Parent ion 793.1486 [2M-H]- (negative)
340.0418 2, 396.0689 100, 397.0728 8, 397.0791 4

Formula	C16H19N3O5S2
Precursor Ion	C32H37N6O10S4-
Instrument	Bruker timsTOF Pro 2
Collision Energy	40 eV
Ccs	261.9
